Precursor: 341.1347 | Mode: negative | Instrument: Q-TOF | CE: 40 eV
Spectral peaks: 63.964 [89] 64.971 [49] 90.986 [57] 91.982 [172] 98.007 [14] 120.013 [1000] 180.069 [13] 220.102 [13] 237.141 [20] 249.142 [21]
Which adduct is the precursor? [M-H]-. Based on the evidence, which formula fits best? C16H23FN2O3S. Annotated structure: CC(C)(C)C(NC(=O)CN1CCCS1(=O)=O)c1ccc(F)cc1. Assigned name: 2-(1,1-dioxo-1lambda6,2-thiazolidin-2-yl)-N-[1-(4-fluorophenyl)-2,2-dimethylpropyl]acetamide.
